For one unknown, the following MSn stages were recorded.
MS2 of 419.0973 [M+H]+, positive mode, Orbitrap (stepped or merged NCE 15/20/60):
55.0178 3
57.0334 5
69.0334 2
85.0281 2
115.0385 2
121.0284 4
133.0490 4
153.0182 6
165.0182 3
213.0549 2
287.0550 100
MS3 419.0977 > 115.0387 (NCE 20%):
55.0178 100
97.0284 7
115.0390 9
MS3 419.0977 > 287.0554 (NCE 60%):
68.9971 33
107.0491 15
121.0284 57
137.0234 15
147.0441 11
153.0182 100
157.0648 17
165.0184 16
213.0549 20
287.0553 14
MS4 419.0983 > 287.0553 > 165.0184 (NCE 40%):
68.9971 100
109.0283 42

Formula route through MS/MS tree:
C20H19O10+ -(C15H12O7)-> C5H7O3+
C20H19O10+ -(C5H8O4)-> C15H11O6+ -(C7H6O2)-> C8H5O4+
Molecular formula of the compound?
C20H18O10
Output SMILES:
O=c1c(OC2OC(CO)C(O)C2O)c(-c2ccc(O)cc2)oc2cc(O)cc(O)c12
What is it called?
Juglanin
